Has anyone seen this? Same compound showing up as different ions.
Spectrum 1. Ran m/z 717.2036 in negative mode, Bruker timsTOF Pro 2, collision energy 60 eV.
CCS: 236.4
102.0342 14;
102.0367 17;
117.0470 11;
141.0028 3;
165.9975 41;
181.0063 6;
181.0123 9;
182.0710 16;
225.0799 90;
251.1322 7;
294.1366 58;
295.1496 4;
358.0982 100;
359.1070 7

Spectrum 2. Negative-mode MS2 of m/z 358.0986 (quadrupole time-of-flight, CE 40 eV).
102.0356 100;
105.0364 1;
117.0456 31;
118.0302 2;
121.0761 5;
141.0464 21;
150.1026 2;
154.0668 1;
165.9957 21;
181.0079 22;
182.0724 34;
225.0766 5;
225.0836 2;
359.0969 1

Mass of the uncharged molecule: 359.1054 from 717.2036 as [2M-H]-; 359.1059 from 358.0986 as [M-H]-.
1. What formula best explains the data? C16H17N5O3S
2. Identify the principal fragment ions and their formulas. from the [2M-H]- precursor, 358.0982 C16H16N5O3S-, 141.0028 C6H5O2S-, 117.0470 C7H5N2-, 102.0367 C4H8NS-, 102.0342 C7H4N-
3. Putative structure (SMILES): N#Cc1ccccc1S(=O)(=O)N1CCCC(c2cc(C(N)=O)[nH]n2)C1
4. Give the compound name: 3-[1-(2-cyanobenzenesulfonyl)piperidin-3-yl]-1H-pyrazole-5-carboxamide
